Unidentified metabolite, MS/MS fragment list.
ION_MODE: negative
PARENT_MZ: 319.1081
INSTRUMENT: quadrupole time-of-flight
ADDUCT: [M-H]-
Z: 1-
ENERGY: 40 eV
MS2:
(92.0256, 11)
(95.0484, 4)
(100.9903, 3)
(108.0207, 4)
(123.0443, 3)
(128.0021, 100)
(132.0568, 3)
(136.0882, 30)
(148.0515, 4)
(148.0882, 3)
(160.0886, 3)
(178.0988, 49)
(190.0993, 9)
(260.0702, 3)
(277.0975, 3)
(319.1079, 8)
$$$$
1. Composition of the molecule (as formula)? C14H17ClN6O
2. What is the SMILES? CC(=O)Nc1c[nH]nc1C1CCCN(c2ncc(Cl)cn2)C1
